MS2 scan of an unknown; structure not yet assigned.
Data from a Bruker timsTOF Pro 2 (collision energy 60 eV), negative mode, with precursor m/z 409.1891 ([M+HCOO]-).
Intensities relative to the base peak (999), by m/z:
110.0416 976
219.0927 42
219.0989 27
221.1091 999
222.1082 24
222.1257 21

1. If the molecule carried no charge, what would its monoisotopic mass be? 364.1911
2. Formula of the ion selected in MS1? C19H26FN4O5-
3. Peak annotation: 221.1091 C12H14FN2O-, 110.0416 C6H5FN-
4. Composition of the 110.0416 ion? C6H5FN-
5. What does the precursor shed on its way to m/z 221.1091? C7H12N2O4
6. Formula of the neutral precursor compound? C18H25FN4O3
7. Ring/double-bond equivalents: 8
8. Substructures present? amide; urea; benzene ring; piperidine; aryl fluoride
9. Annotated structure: N(C)(CC)C(=O)CNC(=O)N1CCC(C(=O)Nc2ccc(F)cc2)CC1
10. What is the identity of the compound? N1-{[ethyl(methyl)carbamoyl]methyl}-N4-(4-fluorophenyl)piperidine-1,4-dicarboxamide
